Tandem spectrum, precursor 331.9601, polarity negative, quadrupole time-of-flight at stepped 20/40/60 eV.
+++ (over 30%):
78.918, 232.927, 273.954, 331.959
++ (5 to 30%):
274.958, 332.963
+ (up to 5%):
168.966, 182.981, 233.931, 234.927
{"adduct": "[M-H-H2O]-", "formula": "C11H14BrNO5S", "rdbe": "5", "groups": "carboxylic acid, alcohol, sulfonamide, benzene ring, aryl bromide", "smiles": "O=C(O)C(CCO)NS(=O)(=O)c1cc(C)cc(Br)c1"}
